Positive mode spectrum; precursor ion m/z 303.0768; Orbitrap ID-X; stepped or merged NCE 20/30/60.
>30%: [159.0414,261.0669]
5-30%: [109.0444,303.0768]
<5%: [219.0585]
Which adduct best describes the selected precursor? [M+H]+. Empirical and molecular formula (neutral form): C13H13F3N2OS. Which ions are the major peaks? 261.0669 C11H12F3N2S+, 159.0414 C8H6F3+, 109.0444 C7H6F+. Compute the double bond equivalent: 7. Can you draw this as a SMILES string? c1cc(CSC2=NCCN2C(C)=O)cc(C(F)(F)F)c1.
